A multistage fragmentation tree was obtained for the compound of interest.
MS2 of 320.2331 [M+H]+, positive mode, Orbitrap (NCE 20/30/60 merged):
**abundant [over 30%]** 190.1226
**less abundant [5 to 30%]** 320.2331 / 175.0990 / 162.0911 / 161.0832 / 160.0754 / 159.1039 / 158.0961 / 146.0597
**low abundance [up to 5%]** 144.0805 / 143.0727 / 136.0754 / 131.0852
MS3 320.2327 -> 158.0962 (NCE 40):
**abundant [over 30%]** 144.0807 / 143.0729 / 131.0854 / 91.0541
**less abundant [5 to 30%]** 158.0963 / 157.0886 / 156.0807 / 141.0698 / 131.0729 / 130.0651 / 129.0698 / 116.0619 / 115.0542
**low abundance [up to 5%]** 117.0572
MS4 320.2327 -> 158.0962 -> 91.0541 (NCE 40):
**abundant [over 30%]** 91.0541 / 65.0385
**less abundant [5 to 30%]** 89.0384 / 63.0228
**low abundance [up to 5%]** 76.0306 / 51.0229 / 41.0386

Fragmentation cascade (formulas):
C18H30N3O2+ -(C7H18N2O2)-> C11H12N+ -(C4H5N)-> C7H7+
Give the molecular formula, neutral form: C18H29N3O2. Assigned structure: COc1c(N)ccc2c1CCCC(N1CCN(CCO)CC1)C2.
